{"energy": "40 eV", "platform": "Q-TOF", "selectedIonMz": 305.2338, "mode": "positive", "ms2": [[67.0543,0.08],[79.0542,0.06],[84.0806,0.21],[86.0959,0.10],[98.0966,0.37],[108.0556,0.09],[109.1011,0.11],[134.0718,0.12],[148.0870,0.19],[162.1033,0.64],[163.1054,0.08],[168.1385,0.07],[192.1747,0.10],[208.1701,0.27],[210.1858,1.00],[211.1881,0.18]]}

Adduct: [M+H]+. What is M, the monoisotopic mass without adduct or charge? 304.2263. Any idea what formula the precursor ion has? C17H29N4O+. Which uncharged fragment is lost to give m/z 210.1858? C4H5N3. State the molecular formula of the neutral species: C17H28N4O. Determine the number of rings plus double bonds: 6. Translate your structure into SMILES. OC(CC1CCCC1)CN1CCC(Nc2cccnn2)CC1. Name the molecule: 1-cyclopentyl-3-{4-[(pyridazin-3-yl)amino]piperidin-1-yl}propan-2-ol.
